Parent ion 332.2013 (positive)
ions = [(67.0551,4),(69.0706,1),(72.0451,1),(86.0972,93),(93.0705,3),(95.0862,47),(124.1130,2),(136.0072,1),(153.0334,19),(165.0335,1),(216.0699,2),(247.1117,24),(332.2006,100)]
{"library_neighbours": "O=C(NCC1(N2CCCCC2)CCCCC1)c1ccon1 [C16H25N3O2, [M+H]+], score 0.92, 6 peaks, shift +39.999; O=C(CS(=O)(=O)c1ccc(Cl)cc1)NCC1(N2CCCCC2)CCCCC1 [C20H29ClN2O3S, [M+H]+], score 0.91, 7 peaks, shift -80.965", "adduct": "[M+H]+", "formula": "C15H29N3O3S", "fragments": "247.1117 C10H19N2O3S+; 95.0862 C7H11+; 93.0705 C7H9+; 86.0972 C5H12N+; 67.0551 C5H7+", "groups": "amide; tertiary amine; sulfonamide; piperidine", "name": "2-(methylsulfamoyl)-N-{[1-(piperidin-1-yl)cyclohexyl]methyl}acetamide", "smiles": "CNS(=O)(=O)CC(=O)NCC1(N2CCCCC2)CCCCC1", "instrument": "Bruker timsTOF Pro 2", "collision_energy": "stepped 20/40/60 eV", "ccs": "171.6"}
